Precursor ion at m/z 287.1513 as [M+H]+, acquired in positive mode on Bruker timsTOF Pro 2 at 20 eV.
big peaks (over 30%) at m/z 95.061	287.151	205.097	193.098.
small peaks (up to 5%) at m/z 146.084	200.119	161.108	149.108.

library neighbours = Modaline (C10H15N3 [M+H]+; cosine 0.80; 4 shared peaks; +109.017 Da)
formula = C15H18N4O2
smiles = N(Cc1n[nH]cc1C)c1cccc(N2CCOC2=O)c1C
